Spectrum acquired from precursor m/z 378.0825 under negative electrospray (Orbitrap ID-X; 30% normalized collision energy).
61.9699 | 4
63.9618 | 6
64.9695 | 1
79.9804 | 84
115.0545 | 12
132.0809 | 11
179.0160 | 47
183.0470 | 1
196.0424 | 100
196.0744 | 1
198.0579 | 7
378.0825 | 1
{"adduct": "[M-H]-", "neutral_mass": "379.0912", "candidate_formulas": "C11H24ClFN3O4PS (0.0 ppm), C10H18Cl2F3N7O (-1.1 ppm), C18H18FNO5S (+2.1 ppm), C18H21NO4S2 (-3.8 ppm); 71 CHNOPSFCl formulas within 5 ppm", "formula": "C18H21NO4S2", "groups": "sulfone; sulfonamide; benzene ring", "smiles": "Cc1ccc(CCS(=O)(=O)NC2CS(=O)(=O)Cc3ccccc32)cc1"}
